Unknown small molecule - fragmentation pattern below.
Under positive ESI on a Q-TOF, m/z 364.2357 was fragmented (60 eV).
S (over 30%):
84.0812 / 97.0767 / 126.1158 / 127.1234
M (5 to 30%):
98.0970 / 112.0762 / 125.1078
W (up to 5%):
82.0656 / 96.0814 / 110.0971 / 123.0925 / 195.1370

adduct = [M+H]+
formula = C18H29N5O3
smiles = CCC(C(=O)Nc1cc(C)on1)N1CCN(C2CCCCNC2=O)CC1
